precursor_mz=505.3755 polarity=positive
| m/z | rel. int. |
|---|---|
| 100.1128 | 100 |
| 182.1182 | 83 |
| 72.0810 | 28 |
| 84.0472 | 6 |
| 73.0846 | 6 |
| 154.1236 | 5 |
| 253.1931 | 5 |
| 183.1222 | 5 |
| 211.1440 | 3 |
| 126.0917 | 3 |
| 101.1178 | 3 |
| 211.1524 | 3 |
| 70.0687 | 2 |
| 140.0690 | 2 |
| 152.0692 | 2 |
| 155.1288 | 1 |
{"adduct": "[2M+H]+", "formula": "C14H24N2O2", "fragments": "182.1182 C10H16NO2+; 100.1128 C6H14N+; 72.0810 C4H10N+", "smiles": "CC(C)N1CC(C(=O)N(CCC)C2CC2)CC1=O", "instrument": "Bruker timsTOF Pro 2", "collision_energy": "60 eV", "ccs": "225.8"}
